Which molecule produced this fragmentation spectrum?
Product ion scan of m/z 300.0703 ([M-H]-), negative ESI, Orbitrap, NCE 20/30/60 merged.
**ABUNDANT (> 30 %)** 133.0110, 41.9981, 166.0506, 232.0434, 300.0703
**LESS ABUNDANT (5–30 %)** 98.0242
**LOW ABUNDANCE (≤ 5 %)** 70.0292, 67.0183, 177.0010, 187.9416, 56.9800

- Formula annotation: C16H15NO3S
- Assigned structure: CC(O)(CNC(=O)c1cc2ccccc2s1)c1ccco1
